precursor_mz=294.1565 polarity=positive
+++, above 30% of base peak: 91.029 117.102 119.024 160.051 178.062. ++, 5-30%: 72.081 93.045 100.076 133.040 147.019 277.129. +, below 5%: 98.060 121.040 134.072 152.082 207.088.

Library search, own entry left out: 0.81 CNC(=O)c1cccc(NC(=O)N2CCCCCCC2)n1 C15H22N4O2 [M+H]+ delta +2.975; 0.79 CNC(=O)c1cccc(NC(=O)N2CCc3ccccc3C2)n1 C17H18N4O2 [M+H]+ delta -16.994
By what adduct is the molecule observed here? [M+H]+
Formula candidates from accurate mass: C13H19N5O3 (+1.5 ppm), C10H20FN5O4 (-2.4 ppm), C13H27NO2S2 (+3.1 ppm), C12H24ClN3O3 (-4.8 ppm), C12H23NO7 (+6.0 ppm); 13 CHNOPSFCl formulas within 10 ppm
Chemical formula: C13H19N5O3
Putative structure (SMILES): CNC(=O)c1cccc(NC(=O)NCC(C)(C)C(N)=O)n1
MS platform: Bruker timsTOF Pro 2
Collision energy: 20/40/60 eV combined
CCS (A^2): 169.0
